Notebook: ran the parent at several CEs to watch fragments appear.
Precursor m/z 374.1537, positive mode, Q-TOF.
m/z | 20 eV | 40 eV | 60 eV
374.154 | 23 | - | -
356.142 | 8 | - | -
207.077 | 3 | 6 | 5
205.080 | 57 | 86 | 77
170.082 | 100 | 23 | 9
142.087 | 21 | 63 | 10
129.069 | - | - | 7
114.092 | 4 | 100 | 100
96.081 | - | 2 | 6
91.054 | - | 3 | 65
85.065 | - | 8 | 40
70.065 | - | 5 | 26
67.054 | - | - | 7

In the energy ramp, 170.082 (C8H12NO3+) starts as the base peak and 114.092 (C6H12NO+) ends as it.
Which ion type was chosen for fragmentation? [M+H]+. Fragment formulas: 205.080 C11H13N2S+, 170.082 C8H12NO3+, 142.087 C7H12NO2+, 114.092 C6H12NO+, 91.054 C7H7+, 85.065 C5H9O+, 70.065 C4H8N+. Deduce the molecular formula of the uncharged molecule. C19H23N3O3S. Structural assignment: c1(C)nc(NC(=O)CN2CCCCC(O)C2=O)sc1Cc1ccccc1.
